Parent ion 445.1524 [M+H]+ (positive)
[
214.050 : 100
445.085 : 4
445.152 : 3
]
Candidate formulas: C22H31ClFO2PS (-0.8 ppm), C18H31Cl2F5S (+1.7 ppm), C17H25F4N2O5P (+3.2 ppm), C24H20N4O5 (+3.9 ppm), C21H21F5N2O3 (-4.8 ppm); 130 CHNOPSFCl formulas within 5 ppm. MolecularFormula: C24H20N4O5. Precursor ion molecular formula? C24H21N4O5+. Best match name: N-{3-[3-(3-OXO-4-PROPYL-3,4-DIHYDRO-2H-1,4-BENZOXAZIN-6-YL)-1,2,4-OXADIAZOL-5-YL]PHENYL}FURAN-2-CARBOXAMIDE. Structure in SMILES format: CCCN1C(=O)COc2ccc(-c3noc(-c4cccc(NC(=O)c5ccco5)c4)n3)cc21. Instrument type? Orbitrap ID-X. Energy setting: 15% (normalized).
